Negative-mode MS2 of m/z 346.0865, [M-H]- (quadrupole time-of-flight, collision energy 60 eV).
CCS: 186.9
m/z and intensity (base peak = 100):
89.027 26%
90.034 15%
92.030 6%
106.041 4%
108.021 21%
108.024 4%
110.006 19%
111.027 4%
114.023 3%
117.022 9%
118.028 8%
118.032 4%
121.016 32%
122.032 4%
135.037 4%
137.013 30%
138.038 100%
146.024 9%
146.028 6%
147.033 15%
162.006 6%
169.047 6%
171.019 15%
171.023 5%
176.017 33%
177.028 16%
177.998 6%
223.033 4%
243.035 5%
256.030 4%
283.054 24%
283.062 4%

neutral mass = 347.0940
precursor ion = C16H16N3O4S-
formula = C16H17N3O4S
groups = amide; phenol; nitro; benzene ring; thiazole
smiles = CN(Cc1nc2c(s1)CCCC2)C(=O)c1cccc([N+](=O)[O-])c1O
